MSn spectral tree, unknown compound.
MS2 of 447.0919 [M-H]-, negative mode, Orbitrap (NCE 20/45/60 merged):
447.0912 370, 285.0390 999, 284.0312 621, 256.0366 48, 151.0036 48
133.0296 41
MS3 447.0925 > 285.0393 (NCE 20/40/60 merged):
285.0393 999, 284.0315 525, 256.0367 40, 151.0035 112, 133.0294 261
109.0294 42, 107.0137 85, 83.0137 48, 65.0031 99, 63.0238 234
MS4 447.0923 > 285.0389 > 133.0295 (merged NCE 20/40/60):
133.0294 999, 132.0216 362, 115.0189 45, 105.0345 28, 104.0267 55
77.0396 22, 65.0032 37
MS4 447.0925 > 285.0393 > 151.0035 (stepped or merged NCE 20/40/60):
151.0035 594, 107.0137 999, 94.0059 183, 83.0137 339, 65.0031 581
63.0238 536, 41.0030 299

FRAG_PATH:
C21H19O11- -(C6H10O5)-> C15H9O6- -(C7H4O4)-> C8H5O2-
What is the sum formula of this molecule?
C21H20O11
Molecule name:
Cynaroside
Canonical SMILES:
O=c1cc(-c2ccc(O)c(O)c2)oc2cc(OC3OC(CO)C(O)C(O)C3O)cc(O)c12
